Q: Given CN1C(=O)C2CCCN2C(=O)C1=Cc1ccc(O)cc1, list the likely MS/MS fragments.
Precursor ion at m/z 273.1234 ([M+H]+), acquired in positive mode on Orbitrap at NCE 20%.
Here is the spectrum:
>30%: 245.1287, 273.1236
5-30%: 107.0493, 139.0865, 148.0756, 195.0460, 204.0512
